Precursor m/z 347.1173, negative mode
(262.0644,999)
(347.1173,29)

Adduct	[M-H]-
Formula	C16H20N4O3S
Precursor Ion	C16H19N4O3S-
Fragments	262.0644 C12H12N3O2S-
Rdbe	9
Class	Organoheterocyclic compounds > Pyridines and derivatives > Pyridinesulfonamides
Groups	aniline nitrogen, sulfonamide, urea, benzene ring, pyridine
Name	Torasemide
Smiles	Cc1cccc(Nc2ccncc2S(=O)(=O)NC(=O)NC(C)C)c1
Instrument	Orbitrap ID-X
Collision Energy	NCE 15
